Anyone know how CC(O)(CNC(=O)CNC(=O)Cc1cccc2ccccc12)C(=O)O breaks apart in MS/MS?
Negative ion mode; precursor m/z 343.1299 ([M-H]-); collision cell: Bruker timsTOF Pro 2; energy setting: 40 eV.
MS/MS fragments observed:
- BIG PEAKS, above 30% of base peak: 129.0671 [C5H9N2O2-],141.0710 [C11H9-],118.0513 [C4H8NO3-],175.0717 [C6H11N2O4-]
- MID-SIZE PEAKS, 5-30%: 99.0196 [C3H3N2O2-],155.0469 [C6H7N2O3-],157.0633 [C6H9N2O3-],72.0452 [C3H6NO-]
- SMALL PEAKS, below 5%: 167.0495 [C12H7O-],87.0564 [C3H7N2O-],100.0387 [C4H6NO2-],113.0368 [C4H5N2O2-]
Ion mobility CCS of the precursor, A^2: 180.8
